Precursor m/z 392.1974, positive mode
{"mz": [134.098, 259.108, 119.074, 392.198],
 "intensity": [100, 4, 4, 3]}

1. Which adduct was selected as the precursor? [M+H]+
2. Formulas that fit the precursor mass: C15H27ClFN7O2 (+0.6 ppm), C14H27FN7O3P (+1.1 ppm), C23H25N3O3 (+1.4 ppm), C17H26N7O2P (+4.0 ppm); 80 CHNOPSFCl formulas within 10 ppm
3. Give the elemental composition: C23H25N3O3
4. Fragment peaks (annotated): 134.098 C9H12N+; 119.074 C8H9N+
5. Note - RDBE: 13
6. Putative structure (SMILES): Cc1cc(C)c(NC(=O)C2CCOC2c2cnn(-c3ccccc3)c2)cc1CO
7. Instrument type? Bruker timsTOF Pro 2
8. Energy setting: 20/40/60 eV combined
9. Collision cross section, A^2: 190.7
